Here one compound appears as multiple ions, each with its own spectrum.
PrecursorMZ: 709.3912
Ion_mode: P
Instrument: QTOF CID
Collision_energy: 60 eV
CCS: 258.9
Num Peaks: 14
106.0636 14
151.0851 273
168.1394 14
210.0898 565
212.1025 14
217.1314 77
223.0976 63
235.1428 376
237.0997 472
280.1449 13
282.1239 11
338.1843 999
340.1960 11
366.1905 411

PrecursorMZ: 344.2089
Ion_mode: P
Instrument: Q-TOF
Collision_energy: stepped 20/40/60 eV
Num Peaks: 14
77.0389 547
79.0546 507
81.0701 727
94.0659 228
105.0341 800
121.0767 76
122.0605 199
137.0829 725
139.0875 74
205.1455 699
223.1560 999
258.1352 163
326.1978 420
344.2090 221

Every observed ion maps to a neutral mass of 343.2010 from 709.3912 as [2M+Na]+, 343.2016 from 344.2089 as [M+H]+.
{"formula": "C18H25N5O2", "fragments": "from the [2M+Na]+ precursor, 366.1905 C18H25N5NaO2+; 210.0898 C12H13NNaO+", "smiles": "CC(C)(O)CCn1nnc(C2(NC(=O)c3ccccc3)CCCC2)n1"}
